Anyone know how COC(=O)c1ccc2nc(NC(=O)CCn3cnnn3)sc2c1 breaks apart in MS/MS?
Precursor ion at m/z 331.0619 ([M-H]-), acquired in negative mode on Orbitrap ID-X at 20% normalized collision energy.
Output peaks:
strong (>30%): 69.0200 207.0223 261.0328 331.0609
weak (<5%): 249.0327
